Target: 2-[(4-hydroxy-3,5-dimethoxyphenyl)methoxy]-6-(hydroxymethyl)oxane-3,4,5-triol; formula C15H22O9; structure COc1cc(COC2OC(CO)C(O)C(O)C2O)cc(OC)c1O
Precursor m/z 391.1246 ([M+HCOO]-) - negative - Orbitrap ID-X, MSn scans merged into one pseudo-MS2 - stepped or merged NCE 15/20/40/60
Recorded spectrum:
> m/z 44.9978 (I 100) "CHO2-"
> m/z 87.0085 (I 29) "C3H3O3-"
> m/z 153.0193 (I 6)
> m/z 168.0427 (I 11) "C8H8O4-"
> m/z 183.0659 (I 12) "C9H11O4-"
> m/z 391.1224 (I 3)
